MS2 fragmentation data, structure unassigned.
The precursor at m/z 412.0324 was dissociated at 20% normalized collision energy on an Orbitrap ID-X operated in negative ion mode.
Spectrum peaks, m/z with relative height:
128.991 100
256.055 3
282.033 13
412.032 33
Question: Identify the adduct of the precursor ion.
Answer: [M-H]-
Question: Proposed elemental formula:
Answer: C20H13ClFN3O2S
Question: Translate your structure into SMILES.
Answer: CN1C(=O)c2cccnc2Sc2cc(NC(=O)c3c(F)cccc3Cl)ccc21
